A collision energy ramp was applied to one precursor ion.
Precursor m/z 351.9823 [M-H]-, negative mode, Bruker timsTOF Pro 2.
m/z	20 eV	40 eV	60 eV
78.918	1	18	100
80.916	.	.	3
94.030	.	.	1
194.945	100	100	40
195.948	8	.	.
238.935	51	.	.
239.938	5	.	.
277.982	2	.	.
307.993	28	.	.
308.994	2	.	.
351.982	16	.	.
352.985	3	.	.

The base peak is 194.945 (C8H4BrO-) when the collision energy is low and 78.918 (Br-) when it is high.
fragments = 307.993 C13H11BrNO3-; 194.945 C8H4BrO-; 78.918 Br-
formula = C14H12BrNO5
smiles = OC(=O)C1COCCN1C(=O)c1cc2cc(Br)ccc2o1
